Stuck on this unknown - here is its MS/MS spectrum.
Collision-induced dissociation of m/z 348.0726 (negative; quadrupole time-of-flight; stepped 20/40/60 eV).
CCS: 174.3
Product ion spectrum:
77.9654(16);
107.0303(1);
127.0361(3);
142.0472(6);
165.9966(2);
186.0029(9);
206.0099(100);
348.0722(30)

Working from [M-H]-: M = 348.0726 + 1.0073 = 349.0799 Da.
Elemental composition C14H17F2NO5S (+0.9 ppm, RDBE 6), picked from 96 formulas within 10 ppm.
Identify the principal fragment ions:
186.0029 C7H5FNO2S-, loss of C7H11FO3
77.9654 NO2S-, loss of C14H16F2O3
Bond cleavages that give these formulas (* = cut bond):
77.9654 *NS(*)(=O)=O
The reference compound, C1(CNS(=O)(=O)c2ccc(C)c(F)c2F)(C(=O)O)CCOCC1, has the formula C14H17F2NO5S.
